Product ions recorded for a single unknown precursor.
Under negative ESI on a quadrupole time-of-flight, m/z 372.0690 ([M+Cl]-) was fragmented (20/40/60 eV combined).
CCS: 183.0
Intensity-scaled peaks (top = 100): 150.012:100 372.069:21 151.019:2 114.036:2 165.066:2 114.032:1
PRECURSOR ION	C16H17Cl2FN3O2-
FRAGMENTS	150.012 C8H5ClN-
FORMULA	C16H17ClFN3O2
RDBE	9
SMILES	c1cc(Cl)cc2ccn(CCC(=O)N3CC(F)CC3C(N)=O)c12
